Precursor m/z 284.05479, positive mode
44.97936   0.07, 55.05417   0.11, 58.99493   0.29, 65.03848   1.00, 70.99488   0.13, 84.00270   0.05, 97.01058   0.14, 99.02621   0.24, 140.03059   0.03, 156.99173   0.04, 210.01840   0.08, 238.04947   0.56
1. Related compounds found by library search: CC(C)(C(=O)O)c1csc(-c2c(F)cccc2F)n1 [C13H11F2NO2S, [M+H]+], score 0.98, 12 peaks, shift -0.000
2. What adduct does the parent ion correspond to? [M+H]+
3. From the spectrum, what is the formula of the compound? C13H11F2NO2S
4. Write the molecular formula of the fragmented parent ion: C13H12F2NO2S+
5. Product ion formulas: 238.04947 C12H10F2NS+; 210.01840 C10H6F2NS+; 55.05417 C4H7+
6. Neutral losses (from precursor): CH2O2 (formic acid (or H2O + CO)) to 238.04947
7. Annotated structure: CC(C)(C(=O)O)c1csc(-c2cc(F)ccc2F)n1
8. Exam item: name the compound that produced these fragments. 2-[2-(2,5-difluorophenyl)-1,3-thiazol-4-yl]-2-methylpropanoic acid
9. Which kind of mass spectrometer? Orbitrap ID-X
10. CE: NCE 60%
